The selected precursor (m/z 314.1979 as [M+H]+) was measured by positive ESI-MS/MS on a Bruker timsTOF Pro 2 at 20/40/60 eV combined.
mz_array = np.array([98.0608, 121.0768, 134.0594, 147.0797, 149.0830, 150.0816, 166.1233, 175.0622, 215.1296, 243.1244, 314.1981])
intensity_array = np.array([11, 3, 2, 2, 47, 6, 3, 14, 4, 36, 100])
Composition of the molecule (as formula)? C17H23N5O. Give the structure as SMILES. Cn1ncc2c(NC3CCC(C(=O)N4CCCC4)C3)ccnc21.
